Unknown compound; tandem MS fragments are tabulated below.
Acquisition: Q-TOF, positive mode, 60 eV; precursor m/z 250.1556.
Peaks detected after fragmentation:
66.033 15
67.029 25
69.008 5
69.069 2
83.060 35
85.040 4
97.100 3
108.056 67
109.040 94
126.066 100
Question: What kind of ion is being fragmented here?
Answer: [M+H]+
Question: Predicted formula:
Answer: C13H19N3O2
Question: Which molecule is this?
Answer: N-(6-methyl-2-oxo-1,2-dihydropyrimidin-4-yl)cycloheptanecarboxamide
Question: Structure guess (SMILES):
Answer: Cc1cc(NC(=O)C2CCCCCC2)nc(=O)[nH]1
